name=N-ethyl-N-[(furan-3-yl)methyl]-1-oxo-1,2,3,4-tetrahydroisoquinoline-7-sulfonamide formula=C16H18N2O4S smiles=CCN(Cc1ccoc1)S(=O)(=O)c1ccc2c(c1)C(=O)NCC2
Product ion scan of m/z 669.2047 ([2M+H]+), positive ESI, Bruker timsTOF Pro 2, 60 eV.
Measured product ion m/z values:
strong (>30%): 146.060 [C9H8NO+] 210.022 [C9H8NO3S+]
medium (5-30%): 81.035 [C5H5O+]
weak (<5%): 108.082 [C7H10N+] 124.076 [C7H10NO+] 118.066 [C8H8N+]
CCS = 241.5
